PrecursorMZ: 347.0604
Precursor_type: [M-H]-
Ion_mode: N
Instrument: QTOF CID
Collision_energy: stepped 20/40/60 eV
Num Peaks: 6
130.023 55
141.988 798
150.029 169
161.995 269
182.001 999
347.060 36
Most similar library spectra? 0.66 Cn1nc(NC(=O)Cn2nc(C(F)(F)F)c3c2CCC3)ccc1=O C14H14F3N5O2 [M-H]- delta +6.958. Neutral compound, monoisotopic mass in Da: 348.0668. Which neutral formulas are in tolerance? C13H12F4N4OS (+2.5 ppm), C13H15F3N4S2 (-3.9 ppm), C11H19Cl2FN2O5 (+6.2 ppm), C13H10ClFN8O (+7.7 ppm); 116 CHNOPSFCl formulas within 10 ppm. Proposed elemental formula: C13H12F4N4OS. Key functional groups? amide, thioether, benzene ring, trifluoromethyl, aryl fluoride. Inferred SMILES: O=C(CCSc1nncn1CC(F)(F)F)Nc1cccc(F)c1.
